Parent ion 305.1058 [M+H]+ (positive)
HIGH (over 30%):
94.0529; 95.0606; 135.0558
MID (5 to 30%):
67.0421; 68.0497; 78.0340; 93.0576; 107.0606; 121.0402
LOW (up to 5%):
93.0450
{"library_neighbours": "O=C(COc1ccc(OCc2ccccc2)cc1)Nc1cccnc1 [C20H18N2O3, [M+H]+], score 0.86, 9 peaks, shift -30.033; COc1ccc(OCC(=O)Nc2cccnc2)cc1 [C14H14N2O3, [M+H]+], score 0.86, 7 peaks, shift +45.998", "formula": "C16H17ClN2O2", "smiles": "Cc1cc(Cl)ccc1OCCCC(=O)Nc1cccnc1", "name": "4-(4-chloro-2-methylphenoxy)-N-(pyridin-3-yl)butanamide", "instrument": "Bruker timsTOF Pro 2", "collision_energy": "60 eV", "ccs": "167.5"}
